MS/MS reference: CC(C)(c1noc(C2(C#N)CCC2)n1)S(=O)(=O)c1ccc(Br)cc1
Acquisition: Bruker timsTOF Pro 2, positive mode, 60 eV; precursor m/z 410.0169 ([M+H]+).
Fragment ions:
80.049 : 100, 204.915 : 62, 162.067 : 62, 202.916 : 44, 96.003 : 39,
80.012 : 33, 176.917 : 18, 77.039 : 17, 156.947 : 16, 174.923 : 14,
123.998 : 12, 154.951 : 10, 154.948 : 9, 202.906 : 7, 176.925 : 6
